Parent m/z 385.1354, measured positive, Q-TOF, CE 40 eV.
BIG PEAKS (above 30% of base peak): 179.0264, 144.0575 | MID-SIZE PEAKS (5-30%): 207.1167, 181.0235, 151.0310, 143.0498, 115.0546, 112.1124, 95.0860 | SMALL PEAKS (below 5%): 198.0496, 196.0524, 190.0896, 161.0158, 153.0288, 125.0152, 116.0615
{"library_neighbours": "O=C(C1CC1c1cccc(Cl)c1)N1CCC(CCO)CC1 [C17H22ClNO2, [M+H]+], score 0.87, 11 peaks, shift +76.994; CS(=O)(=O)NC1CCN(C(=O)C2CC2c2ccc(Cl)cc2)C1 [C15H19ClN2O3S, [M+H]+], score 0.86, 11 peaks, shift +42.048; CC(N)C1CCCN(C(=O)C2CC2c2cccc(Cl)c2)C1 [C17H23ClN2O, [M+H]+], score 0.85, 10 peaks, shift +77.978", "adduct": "[M+H]+", "candidate_formulas": "C18H25ClN2O3S (+1.8 ppm), C17H25N2O4PS (+2.2 ppm), C14H20F4N4O2S (+9.9 ppm); 134 CHNOPSFCl formulas within 10 ppm", "formula": "C18H25ClN2O3S", "precursor_ion": "C18H26ClN2O3S+", "smiles": "CS(=O)(=O)NC1CCCCC1CNC(=O)C1CC1c1ccc(Cl)cc1"}
